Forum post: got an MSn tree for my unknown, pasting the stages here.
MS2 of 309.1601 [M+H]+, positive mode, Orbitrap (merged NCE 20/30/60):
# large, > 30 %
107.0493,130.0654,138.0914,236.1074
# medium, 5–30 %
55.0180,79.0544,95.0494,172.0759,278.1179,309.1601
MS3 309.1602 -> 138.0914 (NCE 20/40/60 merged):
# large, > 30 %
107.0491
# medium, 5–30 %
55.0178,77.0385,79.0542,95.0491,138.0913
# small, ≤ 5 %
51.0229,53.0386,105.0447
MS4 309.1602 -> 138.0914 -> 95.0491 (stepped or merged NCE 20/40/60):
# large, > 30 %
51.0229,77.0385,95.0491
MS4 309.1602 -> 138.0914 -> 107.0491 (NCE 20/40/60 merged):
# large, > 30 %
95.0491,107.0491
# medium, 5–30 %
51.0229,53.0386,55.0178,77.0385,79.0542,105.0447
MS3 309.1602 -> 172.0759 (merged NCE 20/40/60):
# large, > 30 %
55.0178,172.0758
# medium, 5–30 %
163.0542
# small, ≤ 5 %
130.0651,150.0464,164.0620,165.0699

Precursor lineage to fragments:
C19H21N2O2+ -(C11H9NO)-> C8H12NO+ -(C2H5N)-> C6H7O+
C19H21N2O2+ -(C11H9NO)-> C8H12NO+ -(CH5N)-> C7H7O+
C19H21N2O2+ -(C8H11NO)-> C11H10NO+
{"formula": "C19H20N2O2", "smiles": "c1c(O)cccc1CN(C)C(=O)CCc1c[nH]c2ccccc12"}
